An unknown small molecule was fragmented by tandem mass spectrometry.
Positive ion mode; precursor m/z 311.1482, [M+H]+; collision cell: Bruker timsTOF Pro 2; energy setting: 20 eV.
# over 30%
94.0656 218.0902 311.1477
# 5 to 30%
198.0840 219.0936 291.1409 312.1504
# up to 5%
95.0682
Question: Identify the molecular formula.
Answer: C15H17F3N4
Question: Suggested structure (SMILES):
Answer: n1cccc(CN2CCC(c3nc(C(F)(F)F)c[nH]3)CC2)c1
